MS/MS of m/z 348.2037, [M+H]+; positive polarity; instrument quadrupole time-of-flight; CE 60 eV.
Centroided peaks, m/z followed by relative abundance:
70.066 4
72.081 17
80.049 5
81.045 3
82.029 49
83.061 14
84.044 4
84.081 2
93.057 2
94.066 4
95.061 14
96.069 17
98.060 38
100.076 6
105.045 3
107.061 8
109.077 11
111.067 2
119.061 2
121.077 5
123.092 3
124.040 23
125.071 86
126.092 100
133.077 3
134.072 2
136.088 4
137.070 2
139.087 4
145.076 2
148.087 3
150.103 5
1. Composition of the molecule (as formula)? C17H25N5O3
2. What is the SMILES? CCN1CCOC(CNC(=O)c2c(C)noc2C)C1c1ccnn1C
